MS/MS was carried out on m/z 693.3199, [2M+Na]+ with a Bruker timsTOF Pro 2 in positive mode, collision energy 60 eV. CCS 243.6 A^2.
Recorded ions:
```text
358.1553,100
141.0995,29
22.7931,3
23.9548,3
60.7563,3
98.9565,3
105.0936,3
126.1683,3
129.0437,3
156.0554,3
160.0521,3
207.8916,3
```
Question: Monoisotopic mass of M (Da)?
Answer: 335.1645
Question: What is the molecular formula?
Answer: C17H22FN3O3
Question: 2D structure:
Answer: COc1cccc(F)c1C(C)NC(=O)N1CC(NC(=O)C2CC2)C1
Question: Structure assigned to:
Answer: 3-cyclopropaneamido-N-[1-(2-fluoro-6-methoxyphenyl)ethyl]azetidine-1-carboxamide
